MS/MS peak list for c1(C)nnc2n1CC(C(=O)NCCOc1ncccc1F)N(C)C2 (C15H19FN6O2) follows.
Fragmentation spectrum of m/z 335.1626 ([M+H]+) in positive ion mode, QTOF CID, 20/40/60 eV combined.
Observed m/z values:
Ion m/z	82.066	84.057	98.061	110.072	114.036	123.093	125.083	151.099	222.136	335.163
Intensity	3	3	18	15	2	3	4	48	41	100
ion	C5H8N+	C3H6N3+	C5H8NO+	-	C5H5FNO+	-	-	-	-	C15H20FN6O2+
